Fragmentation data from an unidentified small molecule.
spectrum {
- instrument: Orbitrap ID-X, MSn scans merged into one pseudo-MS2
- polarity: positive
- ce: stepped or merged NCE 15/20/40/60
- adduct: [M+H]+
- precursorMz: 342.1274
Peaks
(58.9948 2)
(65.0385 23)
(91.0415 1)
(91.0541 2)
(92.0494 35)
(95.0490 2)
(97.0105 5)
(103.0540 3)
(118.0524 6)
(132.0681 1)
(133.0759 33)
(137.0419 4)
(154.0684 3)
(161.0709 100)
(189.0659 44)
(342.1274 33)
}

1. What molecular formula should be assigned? C18H19N3O2S
2. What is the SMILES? Cn1c(=O)n(CC(=O)N2CCCC2c2ccsc2)c2ccccc21
